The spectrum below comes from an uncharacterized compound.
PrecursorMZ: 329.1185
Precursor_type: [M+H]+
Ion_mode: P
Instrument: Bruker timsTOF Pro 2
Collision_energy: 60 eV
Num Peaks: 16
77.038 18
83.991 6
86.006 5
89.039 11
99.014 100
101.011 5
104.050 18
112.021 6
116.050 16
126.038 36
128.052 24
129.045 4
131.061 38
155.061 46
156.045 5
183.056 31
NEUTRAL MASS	328.1106
PRECURSOR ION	C15H17N6OS+
FRAGMENTS	128.052 C6H10NS+, 126.038 C6H8NS+, 104.050 C7H6N+, 99.014 C4H5NS+, 77.038 C6H5+
DIAGNOSTIC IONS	77.038 = phenyl
FORMULA	C15H16N6OS
RDBE	11
GROUPS	amide, benzene ring, thiazole
SMILES	CCCc1ncc(C(=O)NCc2ccc(-c3nnn[nH]3)cc2)s1
